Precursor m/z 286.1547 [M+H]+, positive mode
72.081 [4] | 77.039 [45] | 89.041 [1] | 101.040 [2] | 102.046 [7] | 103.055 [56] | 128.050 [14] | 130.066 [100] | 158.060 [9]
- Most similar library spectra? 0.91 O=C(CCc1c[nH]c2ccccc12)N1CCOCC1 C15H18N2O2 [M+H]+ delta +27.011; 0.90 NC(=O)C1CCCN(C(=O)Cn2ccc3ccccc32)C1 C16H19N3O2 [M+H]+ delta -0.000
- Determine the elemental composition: C16H19N3O2
- Which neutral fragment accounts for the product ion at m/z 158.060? C6H12N2O
- Structure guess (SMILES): Cn1ccc2c(C(=O)NCC(=O)N3CCCC3)cccc21
- Name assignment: 1-methyl-N-[2-oxo-2-(pyrrolidin-1-yl)ethyl]-1H-indole-4-carboxamide
- Instrument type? Bruker timsTOF Pro 2
- Energy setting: 60 eV
- Collision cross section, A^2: 168.6
